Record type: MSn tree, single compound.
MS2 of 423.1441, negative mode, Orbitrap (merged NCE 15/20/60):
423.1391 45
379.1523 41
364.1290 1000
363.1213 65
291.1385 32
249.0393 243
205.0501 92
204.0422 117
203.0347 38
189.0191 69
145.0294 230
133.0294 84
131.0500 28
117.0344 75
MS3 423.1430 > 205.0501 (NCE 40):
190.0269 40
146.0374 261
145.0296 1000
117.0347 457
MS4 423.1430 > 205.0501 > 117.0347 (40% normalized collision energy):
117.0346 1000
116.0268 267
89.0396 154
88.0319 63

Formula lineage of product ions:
C24H23O7- -(C13H14O3)-> C11H9O4- -(C3H4O3)-> C8H5O-
{"adduct": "[M-H]-", "formula": "C24H24O7", "smiles": "c1(C2=C(O)C(=O)OC2(Cc2ccc(O)c(CC=C(C)C)c2)C(=O)OC)ccc(O)cc1", "name": "butyrolactone i"}
